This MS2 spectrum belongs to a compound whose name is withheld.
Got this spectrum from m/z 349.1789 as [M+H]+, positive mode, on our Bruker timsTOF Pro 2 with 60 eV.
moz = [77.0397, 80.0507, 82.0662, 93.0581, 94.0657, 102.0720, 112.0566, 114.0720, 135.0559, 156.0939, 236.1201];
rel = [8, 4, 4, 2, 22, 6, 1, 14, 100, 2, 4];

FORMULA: C16H21FN6O2
GROUPS: amide; tertiary amine; pyrrolidine; pyrazole
SMILES: Cc1nc(CN2CC(F)CC2CNC(=O)c2n[nH]c3c2CCC3)no1
